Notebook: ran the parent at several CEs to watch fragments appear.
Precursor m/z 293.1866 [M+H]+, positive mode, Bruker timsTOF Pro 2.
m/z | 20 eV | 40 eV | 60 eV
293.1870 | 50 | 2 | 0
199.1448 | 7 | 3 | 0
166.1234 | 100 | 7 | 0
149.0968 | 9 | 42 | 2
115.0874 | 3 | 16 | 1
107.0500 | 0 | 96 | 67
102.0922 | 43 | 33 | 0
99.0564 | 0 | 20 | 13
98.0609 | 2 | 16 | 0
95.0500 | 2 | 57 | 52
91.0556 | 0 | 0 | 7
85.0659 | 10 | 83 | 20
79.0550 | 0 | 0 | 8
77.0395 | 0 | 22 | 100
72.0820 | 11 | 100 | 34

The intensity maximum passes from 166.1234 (C10H16NO+) at low energy to 77.0395 (C6H5+) at high energy.
{"fragments": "166.1234 C10H16NO+, 149.0968 C10H13O+, 115.0874 C5H11N2O+, 107.0500 C7H7O+, 102.0922 C5H12NO+, 99.0564 C4H7N2O+, 98.0609 C5H8NO+, 95.0500 C6H7O+", "formula": "C16H24N2O3", "smiles": "CC(NC(=O)NC1(C)CCOC1)C(C)Oc1ccccc1", "name": "3-(3-methyloxolan-3-yl)-1-(3-phenoxybutan-2-yl)urea"}
